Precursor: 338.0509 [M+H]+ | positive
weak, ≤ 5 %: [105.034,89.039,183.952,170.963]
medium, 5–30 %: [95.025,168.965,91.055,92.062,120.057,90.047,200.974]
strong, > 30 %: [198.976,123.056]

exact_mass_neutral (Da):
337.0426
Neutral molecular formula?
C14H16BrN3O2
Elucidated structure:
CCn1ccc(C(=O)NCc2cc(Br)cc(OC)c2)n1
Instrument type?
Bruker timsTOF Pro 2
CE:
40 eV
CCS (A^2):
176.3
